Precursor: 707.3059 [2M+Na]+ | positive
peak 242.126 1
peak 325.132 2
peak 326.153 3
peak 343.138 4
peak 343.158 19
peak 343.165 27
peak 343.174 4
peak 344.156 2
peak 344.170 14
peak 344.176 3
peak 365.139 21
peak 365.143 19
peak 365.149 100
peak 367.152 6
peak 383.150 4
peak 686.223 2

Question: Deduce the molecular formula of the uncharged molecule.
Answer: C19H22N2O4
Question: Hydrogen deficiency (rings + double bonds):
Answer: 10
Question: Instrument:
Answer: Bruker timsTOF Pro 2
Question: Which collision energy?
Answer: 20 eV
Question: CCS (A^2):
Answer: 260.6
